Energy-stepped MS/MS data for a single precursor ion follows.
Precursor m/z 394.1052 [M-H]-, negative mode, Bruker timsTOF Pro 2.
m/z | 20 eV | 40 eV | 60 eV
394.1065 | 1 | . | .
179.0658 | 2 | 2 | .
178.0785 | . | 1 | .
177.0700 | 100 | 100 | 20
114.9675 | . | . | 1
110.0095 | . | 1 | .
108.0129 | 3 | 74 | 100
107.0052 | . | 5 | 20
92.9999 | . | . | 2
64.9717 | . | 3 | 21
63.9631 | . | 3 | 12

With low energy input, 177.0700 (C6H13N2O2S-) is the prominent product ion; with high energy input, 108.0129 (C2H6NO2S-) is.
FRAGMENTS: 177.0700 C6H13N2O2S-; 108.0129 C2H6NO2S-; 64.9717 HO2S-; 63.9631 O2S-
FORMULA: C15H20F3N3O4S
NAME: 3-(ethylsulfamoyl)-N-{[4-(trifluoromethoxy)phenyl]methyl}pyrrolidine-1-carboxamide
SMILES: CCNS(=O)(=O)C1CCN(C(=O)NCc2ccc(OC(F)(F)F)cc2)C1
